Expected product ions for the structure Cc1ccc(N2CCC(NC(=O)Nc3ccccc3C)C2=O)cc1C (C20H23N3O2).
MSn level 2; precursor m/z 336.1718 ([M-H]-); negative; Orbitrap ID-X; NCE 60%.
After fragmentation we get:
[41.9980, 888 = CNO- | 106.0655, 1000 | 120.0811, 168]
